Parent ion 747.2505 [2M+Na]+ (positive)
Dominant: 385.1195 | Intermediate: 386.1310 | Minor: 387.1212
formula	C18H22N2O4S
precursor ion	C36H44N4NaO8S2+
fragments	385.1195 C18H22N2NaO4S+
instrument	Bruker timsTOF Pro 2
collision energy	20 eV
ccs	252.3
